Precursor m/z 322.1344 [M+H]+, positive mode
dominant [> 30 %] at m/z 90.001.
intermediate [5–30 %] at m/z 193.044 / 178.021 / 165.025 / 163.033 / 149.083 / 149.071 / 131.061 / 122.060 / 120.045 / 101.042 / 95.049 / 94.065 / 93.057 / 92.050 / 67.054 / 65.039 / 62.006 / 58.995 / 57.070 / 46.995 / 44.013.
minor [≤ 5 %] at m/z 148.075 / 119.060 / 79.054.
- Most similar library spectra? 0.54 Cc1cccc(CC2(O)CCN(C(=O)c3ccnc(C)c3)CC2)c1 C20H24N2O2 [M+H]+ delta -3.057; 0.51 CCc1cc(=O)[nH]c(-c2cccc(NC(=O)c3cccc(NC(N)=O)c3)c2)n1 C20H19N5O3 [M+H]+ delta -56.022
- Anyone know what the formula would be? C14H19N5O2S
- Interpreted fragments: 90.001 C2H4NOS+; 58.995 C2H3S+; 57.070 C4H9+; 46.995 CH3S+; 44.013 CH2NO+
- Canonical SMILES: COc1ccccc1-n1nnnc1SCC(=O)NC(C)(C)C
- Common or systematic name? N-(tert-butyl)-2-{[1-(2-methoxyphenyl)-1H-tetraazol-5-yl]thio}acetamide
- Which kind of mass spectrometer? Orbitrap ID-X
- CE: NCE 60%
